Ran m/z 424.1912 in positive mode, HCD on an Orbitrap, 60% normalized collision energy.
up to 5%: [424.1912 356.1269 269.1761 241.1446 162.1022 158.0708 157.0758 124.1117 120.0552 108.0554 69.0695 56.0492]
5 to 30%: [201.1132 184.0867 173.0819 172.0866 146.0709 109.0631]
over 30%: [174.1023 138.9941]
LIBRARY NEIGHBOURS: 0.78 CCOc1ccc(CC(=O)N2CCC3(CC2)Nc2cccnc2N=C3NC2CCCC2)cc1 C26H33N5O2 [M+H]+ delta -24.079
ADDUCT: [M+H]+
CANDIDATE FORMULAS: C17H30FN3O6S (0.0 ppm), C17H27F6NO4 (-1.2 ppm), C18H34NO6PS (-1.2 ppm), C23H26ClN5O (+3.2 ppm); 63 CHNOPSFCl formulas within 5 ppm
FORMULA: C23H26ClN5O
PRECURSOR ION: C23H27ClN5O+
FRAGMENTS: 184.0867 C11H10N3+; 174.1023 C10H12N3+; 173.0819 C9H9N4+; 146.0709 C8H8N3+; 138.9941 C7H4ClO+
CLASS: Organoheterocyclic compounds > Piperidines
NAME: 1-(2-CHLOROBENZOYL)-N-CYCLOPENTYL-1'H-SPIRO[PIPERIDINE-4,2'-PYRIDO[2,3-B]PYRAZIN]-3'-AMINE
SMILES: O=C(c1ccccc1Cl)N1CCC2(CC1)Nc1cccnc1N=C2NC1CCCC1
